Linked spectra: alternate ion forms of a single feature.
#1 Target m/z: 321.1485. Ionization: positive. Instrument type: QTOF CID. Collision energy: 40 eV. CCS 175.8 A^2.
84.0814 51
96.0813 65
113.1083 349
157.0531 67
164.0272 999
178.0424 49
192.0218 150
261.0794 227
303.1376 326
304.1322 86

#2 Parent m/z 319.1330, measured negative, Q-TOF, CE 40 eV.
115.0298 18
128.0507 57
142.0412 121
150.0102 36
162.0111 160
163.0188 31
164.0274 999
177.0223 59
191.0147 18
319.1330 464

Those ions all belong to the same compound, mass 320.1412 from 321.1485 as [M+H]+; 320.1403 from 319.1330 as [M-H]-.
{"formula": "C16H21ClN4O", "fragments": "from the [M+H]+ precursor, 303.1376 C16H20ClN4+; 261.0794 C14H14ClN2O+; 192.0218 C10H7ClNO+; 164.0272 C9H7ClN+; 113.1083 C6H13N2+", "smiles": "CN1CCN(C(=O)Cc2c[nH]c3cc(Cl)ccc23)C(CN)C1"}
